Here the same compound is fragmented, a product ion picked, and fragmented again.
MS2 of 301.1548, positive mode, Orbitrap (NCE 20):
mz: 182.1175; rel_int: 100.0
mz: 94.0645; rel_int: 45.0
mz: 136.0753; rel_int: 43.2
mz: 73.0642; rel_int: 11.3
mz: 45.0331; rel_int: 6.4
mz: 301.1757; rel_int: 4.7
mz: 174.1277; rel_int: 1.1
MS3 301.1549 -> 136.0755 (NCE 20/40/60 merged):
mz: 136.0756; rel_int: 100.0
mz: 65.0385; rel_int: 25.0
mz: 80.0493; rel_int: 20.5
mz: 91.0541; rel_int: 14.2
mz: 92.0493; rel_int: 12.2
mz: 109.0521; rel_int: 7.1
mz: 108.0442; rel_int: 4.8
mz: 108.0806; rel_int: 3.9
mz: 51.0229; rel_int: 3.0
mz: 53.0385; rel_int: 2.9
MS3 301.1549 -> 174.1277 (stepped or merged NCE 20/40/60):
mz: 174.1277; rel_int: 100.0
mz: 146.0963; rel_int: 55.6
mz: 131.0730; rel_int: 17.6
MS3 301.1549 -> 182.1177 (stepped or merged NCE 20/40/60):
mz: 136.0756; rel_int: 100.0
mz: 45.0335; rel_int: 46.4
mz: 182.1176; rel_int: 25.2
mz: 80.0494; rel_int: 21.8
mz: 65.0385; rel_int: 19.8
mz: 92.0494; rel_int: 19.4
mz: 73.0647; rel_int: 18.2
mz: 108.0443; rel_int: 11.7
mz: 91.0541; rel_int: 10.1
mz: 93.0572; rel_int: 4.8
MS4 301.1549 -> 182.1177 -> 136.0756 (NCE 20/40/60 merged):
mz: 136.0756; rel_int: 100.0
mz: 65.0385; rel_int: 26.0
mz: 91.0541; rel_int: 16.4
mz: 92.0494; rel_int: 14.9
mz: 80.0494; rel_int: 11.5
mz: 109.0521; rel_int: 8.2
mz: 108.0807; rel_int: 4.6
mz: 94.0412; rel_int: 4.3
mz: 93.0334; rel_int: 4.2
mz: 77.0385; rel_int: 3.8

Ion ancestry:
C17H21N2O3+ -(C9H11NO2)-> C8H10NO+
C17H21N2O3+ -(C7H5NO)-> C10H16NO2+ -(C2H6O)-> C8H10NO+
Q: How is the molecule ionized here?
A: [M+H]+
Q: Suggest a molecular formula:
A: C17H20N2O3
Q: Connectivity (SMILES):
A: C(COc1ccccc1NC(=O)Nc1ccccc1)OCC
